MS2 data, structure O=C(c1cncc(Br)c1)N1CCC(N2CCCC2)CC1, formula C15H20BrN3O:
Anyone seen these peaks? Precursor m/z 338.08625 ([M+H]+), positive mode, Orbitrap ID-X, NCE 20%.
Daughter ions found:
> 338.08661	999 C15H21BrN3O+
> 267.01334	134 C11H12BrN2O+
> 153.13873	131 C9H17N2+
> 84.08077	96 C5H10N+
> 183.93985	70 C6H3BrNO+
> 110.09642	43 C7H12N+
> 72.08073	33 C4H10N+
